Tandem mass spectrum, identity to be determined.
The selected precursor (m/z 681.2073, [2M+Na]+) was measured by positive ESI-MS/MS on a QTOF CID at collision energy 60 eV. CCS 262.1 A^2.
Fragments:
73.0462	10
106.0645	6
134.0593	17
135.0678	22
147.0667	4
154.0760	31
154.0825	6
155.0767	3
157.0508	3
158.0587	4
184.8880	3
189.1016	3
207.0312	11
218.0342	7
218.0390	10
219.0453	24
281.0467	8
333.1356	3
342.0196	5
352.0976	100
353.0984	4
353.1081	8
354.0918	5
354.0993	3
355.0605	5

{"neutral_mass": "329.1086", "precursor_ion": "C36H38N2NaO6S2+", "fragments": "352.0976 C18H19NNaO3S+; 219.0453 C10H12NaO2S+; 158.0587 C8H9NNaO+; 135.0678 C8H9NO+; 134.0593 C8H8NO+; 106.0645 C7H8N+", "formula": "C18H19NO3S", "rdbe": "10", "groups": "aniline nitrogen, sulfonamide, benzene ring", "smiles": "O=S(=O)(c1ccc2c(c1)CCCC2)N1CCOc2ccccc21", "name": "4-(5,6,7,8-tetrahydronaphthalene-2-sulfonyl)-3,4-dihydro-2H-1,4-benzoxazine"}
